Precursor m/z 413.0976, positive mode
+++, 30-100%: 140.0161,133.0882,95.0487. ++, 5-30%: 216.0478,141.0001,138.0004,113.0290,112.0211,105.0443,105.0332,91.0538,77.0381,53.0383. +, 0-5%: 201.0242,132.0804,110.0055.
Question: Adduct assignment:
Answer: [M+H]+
Question: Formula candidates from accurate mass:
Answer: C17H24F3O2PS2 (-1.0 ppm), C21H20N2O3S2 (-2.9 ppm), C14H22Cl2N4O6 (-3.2 ppm), C21H17F5OS (-4.1 ppm), C17H21F4O3PS (+4.4 ppm); 129 CHNOPSFCl formulas within 5 ppm
Question: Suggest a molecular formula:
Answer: C21H20N2O3S2
Question: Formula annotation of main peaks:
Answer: 141.0001 C6H5O2S+; 140.0161 C6H6NOS+; 133.0882 C9H11N+
Question: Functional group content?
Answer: amide; sulfonamide; benzene ring; thiophene
Question: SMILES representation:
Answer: CN(c1ccsc1C(=O)Nc1ccc2c(c1)CCC2)S(=O)(=O)c1ccccc1
Question: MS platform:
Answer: Orbitrap ID-X
Question: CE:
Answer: NCE 60%
